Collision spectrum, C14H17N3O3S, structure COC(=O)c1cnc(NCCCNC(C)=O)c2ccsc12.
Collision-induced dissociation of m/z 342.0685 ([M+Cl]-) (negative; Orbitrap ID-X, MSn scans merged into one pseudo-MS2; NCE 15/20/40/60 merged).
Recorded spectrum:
264.0811 100 C12H14N3O2S-
306.0917 75 C14H16N3O3S-
342.0684 25
148.0103 23 C7H4N2S-
205.0679 20 C10H11N3S-
207.0234 17 C9H7N2O2S-
161.0180 10 C8H5N2S-
58.0298 6 C2H4NO-
192.0002 3
41.9984 2 CNO-
205.0077 2 C9H5N2O2S-
